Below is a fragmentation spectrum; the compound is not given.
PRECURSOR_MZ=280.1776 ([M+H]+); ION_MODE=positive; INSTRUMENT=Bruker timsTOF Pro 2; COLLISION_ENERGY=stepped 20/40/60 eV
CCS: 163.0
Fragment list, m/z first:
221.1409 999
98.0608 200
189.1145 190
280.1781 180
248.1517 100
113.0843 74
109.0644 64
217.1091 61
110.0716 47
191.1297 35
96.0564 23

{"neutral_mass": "279.1695", "precursor_ion": "C13H22N5O2+", "fragments": "248.1517 C12H18N5O+, 221.1409 C11H17N4O+, 189.1145 C10H13N4+, 109.0644 C7H9O+, 98.0608 C5H8NO+", "neutral_losses": "CH4O (methanol) to 248.1517", "formula": "C13H21N5O2", "rdbe": "6", "groups": "amide, methoxy, tertiary amine, pyrrolidine, pyrimidine", "smiles": "COCC1(C(=O)NC)CCCN1Cc1nccc(N)n1"}
